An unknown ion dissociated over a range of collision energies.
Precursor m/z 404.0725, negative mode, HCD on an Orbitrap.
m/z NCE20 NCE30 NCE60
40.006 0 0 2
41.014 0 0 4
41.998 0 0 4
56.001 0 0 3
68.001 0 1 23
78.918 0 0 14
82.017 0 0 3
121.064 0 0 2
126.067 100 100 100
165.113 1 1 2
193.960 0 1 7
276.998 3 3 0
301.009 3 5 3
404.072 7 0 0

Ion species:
[M-H]-
Fragment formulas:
78.918 Br-, 68.001 C2N2O-
From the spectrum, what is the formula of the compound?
C17H20BrN5O2
Predicted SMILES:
c1(C(=O)NC(C)(C)c2noc(CN(C)C)n2)cc2ccc(Br)cc2[nH]1
